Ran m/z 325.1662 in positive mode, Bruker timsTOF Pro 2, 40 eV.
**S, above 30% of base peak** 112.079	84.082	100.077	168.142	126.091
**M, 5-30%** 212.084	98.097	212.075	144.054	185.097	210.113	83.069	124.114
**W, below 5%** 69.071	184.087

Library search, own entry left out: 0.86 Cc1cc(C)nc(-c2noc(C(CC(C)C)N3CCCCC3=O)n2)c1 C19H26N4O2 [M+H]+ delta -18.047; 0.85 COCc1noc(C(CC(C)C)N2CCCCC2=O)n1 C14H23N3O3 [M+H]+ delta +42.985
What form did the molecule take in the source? [M+H]+
Formula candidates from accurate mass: C18H20N4O2 (+0.9 ppm), C18H28OS2 (+2.4 ppm), C12H22F2N4O4 (-6.1 ppm); 34 CHNOPSFCl formulas within 10 ppm
So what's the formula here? C18H20N4O2
Substructures: amide, benzene ring
Structure, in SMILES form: O=C(NC1CC2CCC1O2)c1ccc(-c2nc(C3CC3)n[nH]2)cc1
